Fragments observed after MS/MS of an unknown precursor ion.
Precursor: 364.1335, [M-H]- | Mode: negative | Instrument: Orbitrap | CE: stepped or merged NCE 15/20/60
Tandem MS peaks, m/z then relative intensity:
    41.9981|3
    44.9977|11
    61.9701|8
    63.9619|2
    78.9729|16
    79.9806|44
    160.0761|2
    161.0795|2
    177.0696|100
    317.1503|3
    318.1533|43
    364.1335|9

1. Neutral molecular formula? C17H23N3O4S
2. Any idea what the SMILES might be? Cc1oc2ccccc2c1CNC(=O)N1CCC(CS(N)(=O)=O)CC1
